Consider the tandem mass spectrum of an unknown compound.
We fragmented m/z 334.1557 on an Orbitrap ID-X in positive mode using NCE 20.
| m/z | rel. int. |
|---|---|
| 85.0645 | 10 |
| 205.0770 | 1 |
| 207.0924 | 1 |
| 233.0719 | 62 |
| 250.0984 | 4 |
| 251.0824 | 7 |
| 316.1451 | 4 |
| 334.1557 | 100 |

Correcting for [M+H]+, the parent compound comes out at 334.1557 - 1.0073 = 333.1484 Da.
25 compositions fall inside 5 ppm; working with C17H20FN3O3 (-1.3 ppm; RDBE 9).
The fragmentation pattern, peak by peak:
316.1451 C17H19FN3O2+, loss of water (H2O)
250.0984 C12H13FN3O2+, loss of C5H8O
233.0719 C12H10FN2O2+, loss of C5H11NO
85.0645 C5H9O+, loss of C12H12FN3O2
Fragmentation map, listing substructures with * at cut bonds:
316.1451 *CCCC(*)CNC(=O)c1nn(-c2ccc(F)cc2)cc1OCC
250.0984 *NC(=O)c1nn(-c2ccc(F)cc2)cc1OCC
233.0719 *C(=O)c1nn(-c2ccc(F)cc2)cc1OCC
85.0645 *CC1CCCO1
So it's CCOc1cn(-c2ccc(F)cc2)nc1C(=O)NCC1CCCO1, which fits C17H20FN3O3.
